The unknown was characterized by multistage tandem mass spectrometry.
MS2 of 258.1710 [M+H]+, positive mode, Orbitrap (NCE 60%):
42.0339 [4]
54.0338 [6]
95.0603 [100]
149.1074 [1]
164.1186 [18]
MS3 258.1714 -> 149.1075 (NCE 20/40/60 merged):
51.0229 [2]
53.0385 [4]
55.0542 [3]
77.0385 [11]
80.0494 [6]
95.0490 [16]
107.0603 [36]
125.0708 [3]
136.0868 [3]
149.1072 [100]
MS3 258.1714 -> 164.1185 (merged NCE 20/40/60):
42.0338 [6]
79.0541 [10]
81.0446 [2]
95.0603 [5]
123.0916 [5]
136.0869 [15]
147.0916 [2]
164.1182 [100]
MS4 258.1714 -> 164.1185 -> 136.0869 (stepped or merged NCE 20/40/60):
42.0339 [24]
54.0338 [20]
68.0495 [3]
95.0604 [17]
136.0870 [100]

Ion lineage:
C14H20N5+ -(C5H7N3)-> C9H13N2+
C14H20N5+ -(C5H6N2)-> C9H14N3+ -(C2H4)-> C7H10N3+
- Elemental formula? C14H19N5
- Any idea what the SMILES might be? Cc1nc2c(c(NCc3cnn(C)c3)n1)CCCC2
